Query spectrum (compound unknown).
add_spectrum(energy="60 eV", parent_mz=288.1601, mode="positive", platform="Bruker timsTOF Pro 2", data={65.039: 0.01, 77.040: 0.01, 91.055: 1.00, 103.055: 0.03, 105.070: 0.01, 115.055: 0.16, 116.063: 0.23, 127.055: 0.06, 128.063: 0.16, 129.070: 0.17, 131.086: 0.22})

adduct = [M+H]+
neutral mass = 287.1521
precursor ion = C17H22NO3+
fragments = 131.086 C10H11+; 129.070 C10H9+; 128.063 C10H8+; 116.063 C9H8+; 91.055 C7H7+
diagnostic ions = 91.055 = benzyl/tropylium
formula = C17H21NO3
rdbe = 8
groups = carboxylic acid, amide, benzene ring
smiles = CN(CC1CCc2ccccc21)C(=O)C1(C(=O)O)CCC1
